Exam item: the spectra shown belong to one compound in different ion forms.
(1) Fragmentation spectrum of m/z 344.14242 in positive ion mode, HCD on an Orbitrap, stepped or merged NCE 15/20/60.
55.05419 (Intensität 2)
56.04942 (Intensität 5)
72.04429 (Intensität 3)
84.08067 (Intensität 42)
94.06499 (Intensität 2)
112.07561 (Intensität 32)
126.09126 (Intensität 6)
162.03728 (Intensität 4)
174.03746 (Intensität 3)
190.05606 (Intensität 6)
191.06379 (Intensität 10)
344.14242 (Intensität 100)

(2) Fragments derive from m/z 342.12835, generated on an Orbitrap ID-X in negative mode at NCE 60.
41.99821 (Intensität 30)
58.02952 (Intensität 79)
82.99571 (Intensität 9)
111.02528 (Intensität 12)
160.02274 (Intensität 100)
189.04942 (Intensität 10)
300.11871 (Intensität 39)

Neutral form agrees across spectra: 343.1351 from 344.14242 as [M+H]+; 343.1356 from 342.12835 as [M-H]-.
formula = C18H21N3O2S
fragments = from the [M+H]+ precursor, 191.06379 C10H11N2S+, 190.05606 C10H10N2S+, 126.09126 C7H12NO+, 112.07561 C6H10NO+, 84.08067 C5H10N+
smiles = CC(=O)N1CCC(C(=O)NCc2ccnc(-c3cccs3)c2)CC1
